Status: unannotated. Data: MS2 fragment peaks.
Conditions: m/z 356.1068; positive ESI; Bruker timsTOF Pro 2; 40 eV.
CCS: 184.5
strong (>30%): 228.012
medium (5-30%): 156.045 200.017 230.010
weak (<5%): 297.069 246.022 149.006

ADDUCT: [M+H]+
FRAGMENTS: 228.012 C12H6NO2S+, 200.017 C11H6NOS+
FORMULA: C18H17N3O3S
GROUPS: amide, benzene ring, pyrrolidine, furan, thiazole
SMILES: s1cc(C(=O)N2CCCC2C(=O)NC)nc1-c1cc2ccccc2o1
